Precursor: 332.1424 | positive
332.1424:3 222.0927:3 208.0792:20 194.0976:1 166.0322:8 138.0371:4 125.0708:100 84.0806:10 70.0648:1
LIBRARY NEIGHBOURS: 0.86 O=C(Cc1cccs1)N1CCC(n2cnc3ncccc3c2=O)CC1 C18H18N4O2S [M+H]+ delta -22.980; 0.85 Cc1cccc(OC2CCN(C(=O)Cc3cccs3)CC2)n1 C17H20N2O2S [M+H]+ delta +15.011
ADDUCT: [M+H]+
FORMULA: C17H21N3O2S
FRAGMENTS: 208.0792 C11H14NOS+; 166.0322 C8H8NOS+; 138.0371 C7H8NS+; 125.0708 C6H9N2O+; 84.0806 C5H10N+
RDBE: 9
GROUPS: amide; piperidine; thiophene; pyrimidine
SMILES: c1(OC2CCN(C(=O)Cc3ccsc3)CC2)cc(C)nc(C)n1
INSTRUMENT: Orbitrap ID-X
COLLISION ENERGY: NCE 20
